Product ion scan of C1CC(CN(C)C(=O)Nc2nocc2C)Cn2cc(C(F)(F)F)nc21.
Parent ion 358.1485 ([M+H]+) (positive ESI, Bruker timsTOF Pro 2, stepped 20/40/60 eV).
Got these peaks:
mz,intensity,formula
125.0352,74,C5H5N2O2+
149.0328,29,C5H4F3N2+
151.0670,66,C8H8FN2+
163.0570,46,
168.0497,27,
171.0731,31,C8H9F2N2+
174.1029,31,C10H12N3+
181.0574,22,C9H7F2N2+
183.0733,83,C9H9F2N2+
189.0641,36,C8H8F3N2+
191.0800,31,C8H10F3N2+
194.1092,91,C10H13FN3+
201.0641,46,C9H8F3N2+
203.0798,83,C9H10F3N2+
214.1156,102,
234.1220,999,C10H15F3N3+
318.1362,21,C15H17FN5O2+
338.1427,68,C15H18F2N5O2+
358.1496,634,C15H19F3N5O2+
Collision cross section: 169.8
